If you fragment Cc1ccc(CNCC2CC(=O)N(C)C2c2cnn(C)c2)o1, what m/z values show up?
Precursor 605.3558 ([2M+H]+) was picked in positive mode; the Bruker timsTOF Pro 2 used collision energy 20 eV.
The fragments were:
95.0496	108	C6H7O+
180.1163	74
209.1388	999	C10H17N4O+
CCS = 252.3
